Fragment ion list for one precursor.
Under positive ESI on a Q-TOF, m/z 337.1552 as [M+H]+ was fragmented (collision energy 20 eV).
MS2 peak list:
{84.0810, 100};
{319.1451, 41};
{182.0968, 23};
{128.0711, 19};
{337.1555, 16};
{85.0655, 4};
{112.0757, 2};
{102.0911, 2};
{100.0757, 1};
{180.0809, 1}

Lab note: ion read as [M+H]+, so M = 337.1552 - 1.0073 = 336.1479 Da.
10 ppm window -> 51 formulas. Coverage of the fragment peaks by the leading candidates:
C12H22ClFN6O2 +0.7 ppm, 97%
C11H22FN6O3P +1.2 ppm, 97%
C20H20N2O3 +1.6 ppm, 97%
C10H18F2N8O3 +2.8 ppm, 97%
C12H24N4O5S +3.5 ppm, 97%
Equal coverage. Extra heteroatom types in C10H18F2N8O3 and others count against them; C20H20N2O3 stands (+1.6 ppm, RDBE 12).
Which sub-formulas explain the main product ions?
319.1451 C20H19N2O2+, loss of water (H2O)
182.0968 C13H12N+, loss of C7H9NO3
128.0711 C6H10NO2+, loss of C14H11NO
85.0655 C5H9O+, loss of C15H12N2O2
84.0810 C5H10N+, loss of C15H11NO3
Rough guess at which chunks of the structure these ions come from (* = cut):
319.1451 *CC1CCCN1C(=O)C(=O)Nc1ccc2c(c1)Cc1ccccc1-2
182.0968 *Nc1ccc2c(c1)Cc1ccccc1-2
128.0711 *C(=O)N1CCCC1CO
85.0655 *CCCC(*)CO
The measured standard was N-(9H-fluoren-2-yl)-2-[2-(hydroxymethyl)pyrrolidin-1-yl]-2-oxoacetamide (C20H20N2O3), SMILES O=C(Nc1ccc2c(c1)Cc1ccccc1-2)C(=O)N1CCCC1CO.
